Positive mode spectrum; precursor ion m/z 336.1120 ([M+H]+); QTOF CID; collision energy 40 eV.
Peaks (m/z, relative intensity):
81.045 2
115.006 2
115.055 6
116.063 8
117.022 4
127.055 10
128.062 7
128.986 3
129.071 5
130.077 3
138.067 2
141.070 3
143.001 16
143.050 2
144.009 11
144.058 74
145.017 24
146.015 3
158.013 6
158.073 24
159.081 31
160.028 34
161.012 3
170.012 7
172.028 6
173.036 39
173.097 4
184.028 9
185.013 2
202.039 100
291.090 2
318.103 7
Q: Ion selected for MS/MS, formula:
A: C16H19ClN3O3+
Q: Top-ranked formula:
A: C16H18ClN3O3
Q: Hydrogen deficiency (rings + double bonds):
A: 9
Q: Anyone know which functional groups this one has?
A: alcohol, methoxy, aniline nitrogen, benzene ring, pyrrolidine, pyrimidine, aryl chloride
Q: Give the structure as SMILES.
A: C1(O)CC(c2cccc(OC)c2)N(c2nc(OC)ncc2Cl)C1
